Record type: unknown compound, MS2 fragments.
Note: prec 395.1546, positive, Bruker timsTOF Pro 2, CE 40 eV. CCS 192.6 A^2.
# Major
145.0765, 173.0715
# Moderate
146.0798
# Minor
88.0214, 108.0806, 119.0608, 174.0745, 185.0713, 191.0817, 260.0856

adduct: [M+H]+
precursor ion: C21H23N4O2S+
fragments: 191.0817 C10H11N2O2+, 173.0715 C10H9N2O+, 145.0765 C9H9N2+
formula: C21H22N4O2S
groups: amide, thioether, benzene ring, pyridine, imidazole
smiles: Cc1cccc(NC(=O)C2CSCN2C(=O)Cc2cn3cccc(C)c3n2)c1
